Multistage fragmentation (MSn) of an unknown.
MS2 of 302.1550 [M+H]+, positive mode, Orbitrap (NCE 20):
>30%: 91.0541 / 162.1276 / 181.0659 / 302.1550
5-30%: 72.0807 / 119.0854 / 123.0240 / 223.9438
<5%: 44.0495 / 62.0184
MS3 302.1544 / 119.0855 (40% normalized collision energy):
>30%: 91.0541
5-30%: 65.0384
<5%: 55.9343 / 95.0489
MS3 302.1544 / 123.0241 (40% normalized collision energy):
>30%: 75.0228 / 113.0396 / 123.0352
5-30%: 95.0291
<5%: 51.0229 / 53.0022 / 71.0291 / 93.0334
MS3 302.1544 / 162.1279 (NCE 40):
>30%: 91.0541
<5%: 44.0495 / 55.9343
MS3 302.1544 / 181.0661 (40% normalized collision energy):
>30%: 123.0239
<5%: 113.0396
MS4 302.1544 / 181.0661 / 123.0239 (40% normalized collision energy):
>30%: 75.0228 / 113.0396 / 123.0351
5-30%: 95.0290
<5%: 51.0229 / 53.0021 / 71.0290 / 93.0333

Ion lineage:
C18H21FNO2+, minus C9H10FNO2 gives C9H11+
C18H21FNO2+, minus C11H17NO gives C7H4FO+
C18H21FNO2+, minus C7H5FO2 gives C11H16N+
C18H21FNO2+, minus C8H11N gives C10H10FO2+, minus C3H6O gives C7H4FO+
1. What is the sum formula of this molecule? C18H20FNO2
2. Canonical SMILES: CC(CN(C)Cc1ccccc1)OC(=O)c1ccc(F)cc1
